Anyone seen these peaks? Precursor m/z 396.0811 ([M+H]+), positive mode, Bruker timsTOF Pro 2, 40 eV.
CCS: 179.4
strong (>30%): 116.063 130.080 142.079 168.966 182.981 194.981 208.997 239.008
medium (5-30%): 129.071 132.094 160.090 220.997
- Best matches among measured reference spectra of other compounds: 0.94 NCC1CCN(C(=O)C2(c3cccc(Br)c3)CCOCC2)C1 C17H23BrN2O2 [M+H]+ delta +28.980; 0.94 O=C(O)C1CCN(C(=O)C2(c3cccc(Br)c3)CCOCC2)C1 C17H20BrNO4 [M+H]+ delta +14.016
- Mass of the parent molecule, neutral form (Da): 395.0732
- Which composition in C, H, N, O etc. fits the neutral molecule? C18H22BrNO4
- Proposed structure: O=C(O)C1CCN(C(=O)C2(c3cccc(Br)c3)CCOCC2)CC1
